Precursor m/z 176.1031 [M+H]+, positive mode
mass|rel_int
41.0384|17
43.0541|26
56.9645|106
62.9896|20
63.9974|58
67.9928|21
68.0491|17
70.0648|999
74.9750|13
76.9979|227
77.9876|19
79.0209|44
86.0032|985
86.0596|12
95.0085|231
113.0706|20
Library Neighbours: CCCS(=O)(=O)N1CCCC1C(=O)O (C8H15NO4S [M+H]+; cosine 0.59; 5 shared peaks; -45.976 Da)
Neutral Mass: 175.0957
Candidate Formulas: C6H13N3O3 (+0.8 ppm)
Formula: C6H13N3O3
Fragments: 70.0648 C4H8N+
Class: Carboxylic acids and derivatives / Amino acids, peptides, and analogues
Np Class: Amino acids and Peptides; Small peptides
Smiles: NC(=O)NCCCC(N)C(=O)O
Name: citrulline
Reported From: Caenorhabditis elegans, Homo sapiens, Escherichia coli and others
Instrument: Orbitrap ID-X
Collision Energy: 60% (normalized)
